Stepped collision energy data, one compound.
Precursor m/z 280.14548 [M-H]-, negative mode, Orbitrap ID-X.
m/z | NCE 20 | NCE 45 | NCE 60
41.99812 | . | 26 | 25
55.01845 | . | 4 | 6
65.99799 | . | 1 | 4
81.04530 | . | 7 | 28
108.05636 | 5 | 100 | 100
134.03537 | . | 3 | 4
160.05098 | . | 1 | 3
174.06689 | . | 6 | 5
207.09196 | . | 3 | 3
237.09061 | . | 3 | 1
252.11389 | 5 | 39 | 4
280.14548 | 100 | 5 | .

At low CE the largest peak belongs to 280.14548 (C17H18N3O-); by high CE, 108.05636 (C5H6N3-) is largest.
FORMULA: C17H19N3O
SMILES: Cc1ncc(NC(=O)C2(Cc3ccccc3)CCC2)cn1
